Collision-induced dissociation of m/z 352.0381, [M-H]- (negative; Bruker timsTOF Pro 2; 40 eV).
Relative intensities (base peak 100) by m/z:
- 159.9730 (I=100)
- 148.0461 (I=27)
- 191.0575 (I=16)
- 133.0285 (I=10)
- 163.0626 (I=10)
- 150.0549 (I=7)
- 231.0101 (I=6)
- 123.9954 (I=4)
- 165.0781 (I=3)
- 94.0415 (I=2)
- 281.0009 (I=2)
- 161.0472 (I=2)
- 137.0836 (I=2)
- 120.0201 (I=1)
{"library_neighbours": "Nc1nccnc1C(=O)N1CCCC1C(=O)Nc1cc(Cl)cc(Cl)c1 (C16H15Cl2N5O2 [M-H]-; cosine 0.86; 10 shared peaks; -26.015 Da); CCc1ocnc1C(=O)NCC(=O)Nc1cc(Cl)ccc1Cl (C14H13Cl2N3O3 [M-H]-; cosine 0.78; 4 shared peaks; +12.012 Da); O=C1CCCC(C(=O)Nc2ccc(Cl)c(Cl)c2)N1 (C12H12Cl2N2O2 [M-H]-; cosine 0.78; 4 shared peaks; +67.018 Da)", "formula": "C14H13Cl2N5O2", "fragments": "191.0575 C8H7N4O2-; 163.0626 C7H7N4O-; 159.9730 C6H4Cl2N-", "smiles": "CN(CC(=O)Nc1ccc(Cl)c(Cl)c1)C(=O)c1nccnc1N", "name": "2-[1-(3-aminopyrazin-2-yl)-N-methylformamido]-N-(3,4-dichlorophenyl)acetamide"}
